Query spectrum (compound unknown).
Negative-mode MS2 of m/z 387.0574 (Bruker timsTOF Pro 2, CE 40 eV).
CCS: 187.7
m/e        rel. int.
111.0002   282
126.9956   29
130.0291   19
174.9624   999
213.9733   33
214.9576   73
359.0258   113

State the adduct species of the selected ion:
[M-H]-
What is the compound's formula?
C19H17ClN2O3S
Elucidated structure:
O=S(=O)(Cc1nc(C2(c3ccccc3)CCC2)no1)c1ccc(Cl)cc1
